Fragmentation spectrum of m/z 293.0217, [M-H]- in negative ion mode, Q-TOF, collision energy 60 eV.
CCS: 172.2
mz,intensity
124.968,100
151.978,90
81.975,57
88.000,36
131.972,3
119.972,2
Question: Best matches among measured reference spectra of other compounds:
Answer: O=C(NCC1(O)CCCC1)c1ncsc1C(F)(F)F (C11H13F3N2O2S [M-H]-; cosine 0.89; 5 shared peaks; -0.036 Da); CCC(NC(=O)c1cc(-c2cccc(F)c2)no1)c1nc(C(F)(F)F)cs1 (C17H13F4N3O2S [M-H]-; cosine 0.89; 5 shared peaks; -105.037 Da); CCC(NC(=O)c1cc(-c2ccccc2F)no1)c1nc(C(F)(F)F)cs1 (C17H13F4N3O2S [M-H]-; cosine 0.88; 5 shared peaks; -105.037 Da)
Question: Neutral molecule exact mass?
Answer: 294.0286
Question: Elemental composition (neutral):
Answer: C10H9F3N2O3S
Question: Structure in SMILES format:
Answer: O=C(NCC1(C(=O)O)CC1)c1ncsc1C(F)(F)F
